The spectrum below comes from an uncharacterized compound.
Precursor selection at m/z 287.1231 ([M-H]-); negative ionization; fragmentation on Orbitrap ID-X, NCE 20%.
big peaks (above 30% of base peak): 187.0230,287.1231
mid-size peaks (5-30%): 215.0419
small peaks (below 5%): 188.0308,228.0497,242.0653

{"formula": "C11H15F3N6", "smiles": "CCN(C)CCNc1ccc2nnc(C(F)(F)F)n2n1"}
